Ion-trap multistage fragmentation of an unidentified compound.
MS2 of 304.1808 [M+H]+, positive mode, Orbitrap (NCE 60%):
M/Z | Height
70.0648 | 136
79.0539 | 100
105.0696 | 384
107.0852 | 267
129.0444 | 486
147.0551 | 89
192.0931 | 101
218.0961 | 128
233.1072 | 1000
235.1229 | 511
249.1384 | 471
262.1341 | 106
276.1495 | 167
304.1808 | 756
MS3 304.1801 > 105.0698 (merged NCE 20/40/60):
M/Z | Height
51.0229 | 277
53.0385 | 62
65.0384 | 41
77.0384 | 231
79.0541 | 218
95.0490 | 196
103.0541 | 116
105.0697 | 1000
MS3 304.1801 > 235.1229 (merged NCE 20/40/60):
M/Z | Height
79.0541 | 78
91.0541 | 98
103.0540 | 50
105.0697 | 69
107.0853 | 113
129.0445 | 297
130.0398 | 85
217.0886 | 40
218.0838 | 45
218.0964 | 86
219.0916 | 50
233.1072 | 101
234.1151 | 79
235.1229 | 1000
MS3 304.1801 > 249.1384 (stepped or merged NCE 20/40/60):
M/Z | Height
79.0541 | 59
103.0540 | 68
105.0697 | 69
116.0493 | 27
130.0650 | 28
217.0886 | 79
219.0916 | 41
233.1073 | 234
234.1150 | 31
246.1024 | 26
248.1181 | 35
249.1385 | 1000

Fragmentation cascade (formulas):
C20H22N3+ -(C12H13N3)-> C8H9+
C20H22N3+ -(C4H7N)-> C16H15N2+
C20H22N3+ -(C3H5N)-> C17H17N2+
Formula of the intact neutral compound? C20H21N3
Resolved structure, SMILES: Cc1ccc(-c2nnc(N3CCCC3)c3ccccc23)cc1C
